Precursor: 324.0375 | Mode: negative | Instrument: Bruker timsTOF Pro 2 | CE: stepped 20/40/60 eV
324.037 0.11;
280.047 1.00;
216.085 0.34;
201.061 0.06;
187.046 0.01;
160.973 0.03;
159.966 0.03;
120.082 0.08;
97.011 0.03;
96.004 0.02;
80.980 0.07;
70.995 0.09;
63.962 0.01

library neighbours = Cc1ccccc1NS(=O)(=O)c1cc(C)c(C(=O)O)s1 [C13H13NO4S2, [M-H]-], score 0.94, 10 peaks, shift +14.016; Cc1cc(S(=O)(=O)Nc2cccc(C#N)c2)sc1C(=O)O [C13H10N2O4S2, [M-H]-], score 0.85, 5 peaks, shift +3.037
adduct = [M-H]-
candidate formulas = C14H15NO4S2 (+1.6 ppm), C8H13Cl2N7O3 (-2.8 ppm), C12H6F3N5O3 (+7.7 ppm), C18H7N5S (+7.9 ppm), C10H11N7O2S2 (+9.9 ppm); 82 CHNOPSFCl formulas within 10 ppm
formula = C14H15NO4S2
smiles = c1ccc(NS(=O)(=O)c2cc(C)c(C(=O)O)s2)c(CC)c1
